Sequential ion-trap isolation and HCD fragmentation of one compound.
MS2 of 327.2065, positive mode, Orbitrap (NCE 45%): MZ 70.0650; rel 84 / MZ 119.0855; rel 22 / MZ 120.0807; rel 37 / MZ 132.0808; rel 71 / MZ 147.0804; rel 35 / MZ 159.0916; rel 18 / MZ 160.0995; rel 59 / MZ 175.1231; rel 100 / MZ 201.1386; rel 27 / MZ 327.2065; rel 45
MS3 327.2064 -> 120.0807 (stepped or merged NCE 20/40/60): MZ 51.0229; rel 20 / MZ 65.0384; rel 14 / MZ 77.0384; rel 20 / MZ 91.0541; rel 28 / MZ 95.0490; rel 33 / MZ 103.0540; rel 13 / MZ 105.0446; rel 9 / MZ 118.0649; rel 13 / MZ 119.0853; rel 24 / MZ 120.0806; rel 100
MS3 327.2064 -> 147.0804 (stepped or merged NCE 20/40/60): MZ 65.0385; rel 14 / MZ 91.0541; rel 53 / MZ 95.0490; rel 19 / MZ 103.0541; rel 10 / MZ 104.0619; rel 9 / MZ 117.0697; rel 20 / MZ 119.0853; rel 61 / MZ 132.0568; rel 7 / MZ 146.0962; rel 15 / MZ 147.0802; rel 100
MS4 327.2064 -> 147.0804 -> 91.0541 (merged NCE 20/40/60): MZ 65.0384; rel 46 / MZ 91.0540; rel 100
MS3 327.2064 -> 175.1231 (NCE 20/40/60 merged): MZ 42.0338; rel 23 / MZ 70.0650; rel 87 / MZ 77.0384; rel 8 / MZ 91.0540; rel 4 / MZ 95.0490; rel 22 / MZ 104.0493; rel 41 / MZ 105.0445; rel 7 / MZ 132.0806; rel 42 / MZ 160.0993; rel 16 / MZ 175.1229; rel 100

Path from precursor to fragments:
C20H27N2O2+ -(C12H17NO2)-> C8H10N+
C20H27N2O2+ -(C10H16N2O)-> C10H11O+ -(C3H4O)-> C7H7+
C20H27N2O2+ -(C9H12O2)-> C11H15N2+
Ionized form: [M+H]+. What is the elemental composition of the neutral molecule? C20H26N2O2. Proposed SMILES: c1cc(OCC(O)CN2CCN(c3ccccc3)CC2)ccc1C.
